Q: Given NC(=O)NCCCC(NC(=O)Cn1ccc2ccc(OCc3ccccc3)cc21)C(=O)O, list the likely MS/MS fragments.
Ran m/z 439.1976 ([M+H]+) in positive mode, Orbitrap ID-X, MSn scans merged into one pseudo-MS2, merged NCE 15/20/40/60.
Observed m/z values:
65.038  5
70.065  13
91.054  100
116.070  4
130.065  3
146.060  21
158.060  7
236.107  68
331.116  3
422.171  23
